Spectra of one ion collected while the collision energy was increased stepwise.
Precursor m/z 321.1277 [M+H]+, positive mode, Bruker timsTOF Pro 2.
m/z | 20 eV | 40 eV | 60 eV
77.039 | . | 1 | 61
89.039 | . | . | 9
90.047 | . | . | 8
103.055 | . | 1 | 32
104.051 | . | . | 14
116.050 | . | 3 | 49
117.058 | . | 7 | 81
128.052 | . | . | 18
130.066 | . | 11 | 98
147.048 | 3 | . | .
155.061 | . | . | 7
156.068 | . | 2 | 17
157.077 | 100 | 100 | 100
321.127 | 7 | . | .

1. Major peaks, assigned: 157.077 C10H9N2+, 77.039 C6H5+
2. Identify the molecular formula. C16H20N2O3S
3. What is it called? 3-{[2-(oxolan-2-yl)ethanesulfonyl]methyl}-1-phenyl-1H-pyrazole
4. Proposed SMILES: O=S(=O)(CCC1CCCO1)Cc1ccn(-c2ccccc2)n1
